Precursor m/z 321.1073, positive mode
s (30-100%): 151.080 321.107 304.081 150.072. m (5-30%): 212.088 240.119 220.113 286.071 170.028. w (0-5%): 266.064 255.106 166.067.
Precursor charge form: [M+H]+
What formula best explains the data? C16H17FN2O2S
Note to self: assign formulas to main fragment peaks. 304.081 C16H15FNO2S+, 286.071 C16H13FNOS+, 240.119 C16H15FN+, 212.088 C14H11FN+, 150.072 C9H9FN+
What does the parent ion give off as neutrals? H3N (ammonia) to 304.081
Identify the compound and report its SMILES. NS(=O)(=O)c1ccccc1CN1CCCc2cccc(F)c21
Instrument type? Bruker timsTOF Pro 2
Collision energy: 20 eV
CCS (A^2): 163.1
